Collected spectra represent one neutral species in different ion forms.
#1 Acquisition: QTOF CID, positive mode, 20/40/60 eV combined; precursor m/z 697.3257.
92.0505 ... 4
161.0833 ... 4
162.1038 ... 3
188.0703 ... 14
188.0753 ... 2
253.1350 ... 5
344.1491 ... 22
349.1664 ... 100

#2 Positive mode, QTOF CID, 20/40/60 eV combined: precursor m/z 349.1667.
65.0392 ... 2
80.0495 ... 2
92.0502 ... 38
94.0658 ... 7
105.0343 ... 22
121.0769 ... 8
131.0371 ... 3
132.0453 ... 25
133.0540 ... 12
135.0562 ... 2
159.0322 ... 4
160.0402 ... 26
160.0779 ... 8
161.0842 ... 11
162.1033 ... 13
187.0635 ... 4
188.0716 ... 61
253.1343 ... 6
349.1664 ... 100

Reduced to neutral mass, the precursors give 348.1592 from 697.3257 as [2M+H]+, 348.1594 from 349.1667 as [M+H]+.
Formula	C20H20N4O2
Fragments	from the [2M+H]+ precursor, 349.1664 C20H21N4O2+; 188.0703 C11H10NO2+; 162.1038 C9H12N3+; 92.0505 C6H6N+
Smiles	CCOc1ccc2cc(C(=O)N(CCC#N)Cc3cccnc3)[nH]c2c1
